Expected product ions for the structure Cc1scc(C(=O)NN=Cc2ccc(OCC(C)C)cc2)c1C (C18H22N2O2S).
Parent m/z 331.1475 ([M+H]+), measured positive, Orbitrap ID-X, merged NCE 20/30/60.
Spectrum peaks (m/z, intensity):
# intense [30-100%]
120.0442 [C7H6NO+] 139.0211 [C7H7OS+] 176.1070 [C11H14NO+] 331.1476 [C18H23N2O2S+]
# moderate [5-30%]
65.0383 [C5H5+] 111.0438 113.0418 [C6H9S+] 121.0394 156.0476 [C7H10NOS+] 163.0501 [C8H7N2O2+] 219.1129 [C12H15N2O2+] 275.0851 [C14H15N2O2S+]
# faint [0-5%]
79.0539 [C6H7+] 111.0260 [C6H7S+] 121.0517 [C7H7NO+] 138.0371 [C7H8NS+] 181.0430 [C8H9N2OS+]
